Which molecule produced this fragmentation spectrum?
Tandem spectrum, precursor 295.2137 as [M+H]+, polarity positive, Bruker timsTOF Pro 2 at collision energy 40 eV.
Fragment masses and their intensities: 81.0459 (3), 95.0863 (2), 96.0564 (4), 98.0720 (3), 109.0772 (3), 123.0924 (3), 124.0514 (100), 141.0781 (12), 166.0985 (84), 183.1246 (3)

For [M+H]+ the neutral molecule weighs 295.2137 - 1.0073 = 294.2064.
Considering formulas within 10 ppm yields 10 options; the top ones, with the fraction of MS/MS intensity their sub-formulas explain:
C8H26N10S +0.5 ppm, 95%
C12H27FN4O3 -1.0 ppm, 97%
C13H31N2O3P -2.7 ppm, 98%
C15H26N4O2 +2.9 ppm, 100%
C10H27ClN8 +5.8 ppm, 85%
C15H26N4O2 is favoured by the fragmentation data (+2.9 ppm; RDBE 5).
The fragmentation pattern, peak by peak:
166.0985 C8H12N3O+, loss of C7H15NO
141.0781 C5H9N4O+, loss of C10H18O
124.0514 C5H6N3O+, loss of C10H21NO
98.0720 C4H8N3+, loss of C11H19NO2
96.0564 C4H6N3+, loss of C11H21NO2
Substructures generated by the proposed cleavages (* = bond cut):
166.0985 *C(=O)Nc1cn(C)nc1C(C)C
141.0781 *NC(=O)Nc1cn(C)nc1*
124.0514 *C(=O)Nc1cn(C)nc1*
98.0720 *Nc1cn(C)nc1*
We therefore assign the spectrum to CCC1(NC(=O)Nc2cn(C)nc2C(C)C)CCOCC1, a compound of formula C15H26N4O2.
